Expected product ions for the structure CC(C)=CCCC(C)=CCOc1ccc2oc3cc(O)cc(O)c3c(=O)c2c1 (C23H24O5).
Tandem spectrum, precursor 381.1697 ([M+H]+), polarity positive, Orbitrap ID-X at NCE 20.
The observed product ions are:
(57.0696,3) / (69.0695,6) / (81.0695,45) / (95.0852,32) / (97.1008,3) / (137.1322,43) / (245.0445,100) / (257.0446,14) / (271.0603,5) / (285.0765,8) / (313.1076,13) / (381.1705,10)
